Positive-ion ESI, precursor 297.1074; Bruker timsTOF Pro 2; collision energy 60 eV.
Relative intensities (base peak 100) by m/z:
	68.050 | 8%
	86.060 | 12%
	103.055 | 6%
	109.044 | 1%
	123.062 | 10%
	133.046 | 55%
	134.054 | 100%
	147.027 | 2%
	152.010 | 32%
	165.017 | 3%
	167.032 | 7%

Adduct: [M+H]+
Neutral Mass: 296.0995
Formula: C14H17FN2O2S
Fragments: 167.032 C9H8FS+; 134.054 C9H7F+; 133.046 C9H6F+; 86.060 C4H8NO+; 68.050 C4H6N+
Groups: amide, alcohol, secondary amine, thioether, benzene ring, pyrrolidine, aryl fluoride
Smiles: O=C(NC1CCSc2c(F)cccc21)C1CC(O)CN1
Name: N-(8-fluoro-3,4-dihydro-2H-1-benzothiopyran-4-yl)-4-hydroxypyrrolidine-2-carboxamide
